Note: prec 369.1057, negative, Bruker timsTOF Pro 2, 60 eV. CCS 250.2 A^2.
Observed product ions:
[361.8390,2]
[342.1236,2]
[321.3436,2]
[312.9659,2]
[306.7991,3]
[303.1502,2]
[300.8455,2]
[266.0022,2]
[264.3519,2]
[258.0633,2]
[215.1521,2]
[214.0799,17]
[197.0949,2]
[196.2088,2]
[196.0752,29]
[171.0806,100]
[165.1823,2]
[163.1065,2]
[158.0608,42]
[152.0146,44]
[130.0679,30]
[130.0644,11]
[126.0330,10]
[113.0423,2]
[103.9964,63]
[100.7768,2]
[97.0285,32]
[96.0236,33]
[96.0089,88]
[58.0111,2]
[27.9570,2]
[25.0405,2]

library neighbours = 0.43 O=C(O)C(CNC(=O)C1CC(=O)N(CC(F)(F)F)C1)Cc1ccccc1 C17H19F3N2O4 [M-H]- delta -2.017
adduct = [M-H]-
candidate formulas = C17H17F3N2O4 (-2.9 ppm), C12H24Cl2N6OS (+5.5 ppm), C8H22F3N6O3PS (-9.2 ppm); 123 CHNOPSFCl formulas within 10 ppm
formula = C17H17F3N2O4
groups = carboxylic acid; amide; lactam; benzene ring; trifluoromethyl
smiles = O=C(O)C1CN(C(=O)C2CC(=O)N(CC(F)(F)F)C2)Cc2ccccc21
